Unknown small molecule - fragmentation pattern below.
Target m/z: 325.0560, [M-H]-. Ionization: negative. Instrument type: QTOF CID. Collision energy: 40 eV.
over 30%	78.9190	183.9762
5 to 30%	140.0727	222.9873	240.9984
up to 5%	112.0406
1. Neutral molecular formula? C14H19BrN2O2
2. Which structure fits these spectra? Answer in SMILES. C(=O)(CNC(=O)C(C)CC)Nc1ccc(Br)cc1C
